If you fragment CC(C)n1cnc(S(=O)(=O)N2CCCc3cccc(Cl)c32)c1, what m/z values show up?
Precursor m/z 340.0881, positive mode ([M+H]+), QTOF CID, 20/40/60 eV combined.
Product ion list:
above 30% of base peak: 166.0426, 167.0502
5-30%: 130.0660, 131.0736, 132.0815, 340.0886
below 5%: 117.0582, 152.0268
